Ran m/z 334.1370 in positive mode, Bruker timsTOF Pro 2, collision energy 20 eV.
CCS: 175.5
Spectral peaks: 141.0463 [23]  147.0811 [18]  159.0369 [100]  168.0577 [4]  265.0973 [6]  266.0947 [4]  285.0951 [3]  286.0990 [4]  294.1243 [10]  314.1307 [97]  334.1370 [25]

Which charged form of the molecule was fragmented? [M+H]+. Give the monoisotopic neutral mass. 333.1289. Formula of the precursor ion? C17H18F2N3O2+. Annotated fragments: 314.1307 C17H17FN3O2+; 294.1243 C17H16N3O2+; 265.0973 C16H13N2O2+; 159.0369 C6H5F2N2O+; 141.0463 C6H6FN2O+. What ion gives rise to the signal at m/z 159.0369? C6H5F2N2O+. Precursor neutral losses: FH (hydrogen fluoride) to 314.1307. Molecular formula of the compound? C17H17F2N3O2. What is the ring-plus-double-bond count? 10. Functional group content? amide; phenol; benzene ring; pyrazole. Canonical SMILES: Cn1cc(C(=O)N2Cc3ccc(O)cc3C3(CC3)C2)c(C(F)F)n1.
